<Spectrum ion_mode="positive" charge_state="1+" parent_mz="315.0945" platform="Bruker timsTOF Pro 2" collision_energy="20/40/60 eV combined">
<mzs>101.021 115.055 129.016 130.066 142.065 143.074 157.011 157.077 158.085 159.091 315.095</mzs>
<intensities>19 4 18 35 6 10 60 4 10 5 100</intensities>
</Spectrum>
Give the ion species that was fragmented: [M+H]+. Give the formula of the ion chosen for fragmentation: C17H13F2N2O2+. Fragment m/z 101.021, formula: C5H3F2+. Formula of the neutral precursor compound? C17H12F2N2O2. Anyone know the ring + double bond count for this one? 12. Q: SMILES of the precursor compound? O=C(NCc1ccnc2ccccc12)c1cc(F)c(O)c(F)c1.
